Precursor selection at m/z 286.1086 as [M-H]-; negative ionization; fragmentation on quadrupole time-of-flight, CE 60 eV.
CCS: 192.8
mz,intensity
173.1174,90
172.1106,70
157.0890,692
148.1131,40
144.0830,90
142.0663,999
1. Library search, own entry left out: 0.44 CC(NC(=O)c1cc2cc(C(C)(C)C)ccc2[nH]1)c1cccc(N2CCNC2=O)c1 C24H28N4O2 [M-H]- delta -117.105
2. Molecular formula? C16H17NO4
3. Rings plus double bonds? 9
4. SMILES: c1c(C(=O)O)coc1C(=O)Nc1cc(CC)ccc1CC
